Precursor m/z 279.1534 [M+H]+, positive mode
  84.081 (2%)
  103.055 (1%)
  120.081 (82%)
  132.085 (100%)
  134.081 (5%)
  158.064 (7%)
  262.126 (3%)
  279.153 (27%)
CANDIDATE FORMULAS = C15H22N2OS (+3.0 ppm), C20H19F (-3.4 ppm), C17H20F2O (-7.5 ppm); 18 CHNOPSFCl formulas within 10 ppm
FORMULA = C15H22N2OS
PRECURSOR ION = C15H23N2OS+
RDBE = 6
GROUPS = amide, primary amine, thioether, benzene ring, pyrrolidine
SMILES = CSCC1CCN(C(=O)C(N)Cc2ccccc2)C1
INSTRUMENT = Bruker timsTOF Pro 2
COLLISION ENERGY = 20 eV
CCS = 167.2
